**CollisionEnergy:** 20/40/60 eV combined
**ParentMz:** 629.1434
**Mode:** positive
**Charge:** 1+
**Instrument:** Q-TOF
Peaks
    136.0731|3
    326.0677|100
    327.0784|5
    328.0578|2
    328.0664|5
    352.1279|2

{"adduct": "[2M+Na]+", "neutral_mass": "303.0777", "formula": "C12H17NO6S", "smiles": "COCC1(C(=O)O)CCCN1S(=O)(=O)c1ccc(C)o1", "name": "2-(methoxymethyl)-1-[(5-methylfuran-2-yl)sulfonyl]pyrrolidine-2-carboxylic acid"}
